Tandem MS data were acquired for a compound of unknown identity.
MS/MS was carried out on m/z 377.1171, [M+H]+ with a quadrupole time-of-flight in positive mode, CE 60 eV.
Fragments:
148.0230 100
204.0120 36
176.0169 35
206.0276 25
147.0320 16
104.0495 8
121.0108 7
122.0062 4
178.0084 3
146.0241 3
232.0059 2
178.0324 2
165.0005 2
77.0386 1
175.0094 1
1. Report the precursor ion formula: C18H21N2O5S+
2. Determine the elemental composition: C18H20N2O5S
3. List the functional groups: amide, alcohol, benzene ring, thiazole
4. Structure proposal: O=C(NCC1(CO)CCOCC1)c1cnc(-c2ccc3c(c2)OCO3)s1
5. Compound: 2-(1,3-dioxaindan-5-yl)-N-{[4-(hydroxymethyl)oxan-4-yl]methyl}-1,3-thiazole-5-carboxamide
